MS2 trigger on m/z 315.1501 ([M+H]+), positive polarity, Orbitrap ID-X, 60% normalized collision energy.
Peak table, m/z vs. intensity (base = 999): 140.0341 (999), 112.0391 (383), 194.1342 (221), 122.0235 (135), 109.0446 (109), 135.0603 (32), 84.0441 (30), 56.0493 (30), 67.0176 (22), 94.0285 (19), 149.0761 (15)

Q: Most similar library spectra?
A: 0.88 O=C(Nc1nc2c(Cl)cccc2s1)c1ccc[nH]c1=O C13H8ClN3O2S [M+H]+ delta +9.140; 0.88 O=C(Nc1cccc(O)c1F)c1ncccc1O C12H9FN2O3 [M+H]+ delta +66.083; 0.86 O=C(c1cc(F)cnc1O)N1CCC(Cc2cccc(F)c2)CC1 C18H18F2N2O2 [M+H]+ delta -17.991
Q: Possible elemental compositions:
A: C11H27N2O4PS (-0.3 ppm), C18H19FN2O2 (-0.7 ppm), C9H22N4O8 (-3.0 ppm); 22 CHNOPSFCl formulas within 5 ppm
Q: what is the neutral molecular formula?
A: C18H19FN2O2
Q: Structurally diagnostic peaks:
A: 109.0446 = fluorobenzyl
Q: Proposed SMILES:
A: O=C(c1ccc[nH]c1=O)N1CCC(Cc2ccc(F)cc2)CC1
Q: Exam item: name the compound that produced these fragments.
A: 3-{4-[(4-fluorophenyl)methyl]piperidine-1-carbonyl}pyridin-2-ol
